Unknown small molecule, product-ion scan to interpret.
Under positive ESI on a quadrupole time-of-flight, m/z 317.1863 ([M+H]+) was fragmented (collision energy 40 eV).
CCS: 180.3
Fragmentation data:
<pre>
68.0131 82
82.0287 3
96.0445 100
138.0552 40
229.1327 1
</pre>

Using [M+H]+, the arithmetic 317.1863 - 1.0073 gives 316.1790 Da for M.
24 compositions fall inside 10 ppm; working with C18H24N2O3 (+1.0 ppm; RDBE 8).
Fragment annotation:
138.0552 C7H8NO2+, loss of C11H17NO
96.0445 C5H6NO+, loss of C13H19NO2
Fragment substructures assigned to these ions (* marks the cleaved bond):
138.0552 *C(=O)c1c(CC)noc1C
Assigned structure CCc1noc(C)c1C(=O)Nc1cc(C(C)(C)C)ccc1OC; molecular formula C18H24N2O3.
